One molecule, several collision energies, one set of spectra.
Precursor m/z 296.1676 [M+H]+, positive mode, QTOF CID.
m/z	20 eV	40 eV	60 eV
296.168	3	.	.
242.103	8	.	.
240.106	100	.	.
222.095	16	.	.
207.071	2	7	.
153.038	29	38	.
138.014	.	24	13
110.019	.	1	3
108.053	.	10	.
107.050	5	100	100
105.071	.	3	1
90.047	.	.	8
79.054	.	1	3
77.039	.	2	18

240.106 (C12H18NO2S+) dominates at low energy and 107.050 (C7H7O+) at high energy.
Q: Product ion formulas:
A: 240.106 C12H18NO2S+, 222.095 C12H16NOS+, 153.038 C8H9OS+, 138.014 C7H6OS+, 107.050 C7H7O+, 77.039 C6H5+
Q: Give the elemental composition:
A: C16H25NO2S
Q: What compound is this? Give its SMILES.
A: C1(C)(C)CC(NCc2ccc(S(C)=O)cc2)C(C)(C)O1
Q: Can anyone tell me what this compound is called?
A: N-[(4-methanesulfinylphenyl)methyl]-2,2,5,5-tetramethyloxolan-3-amine
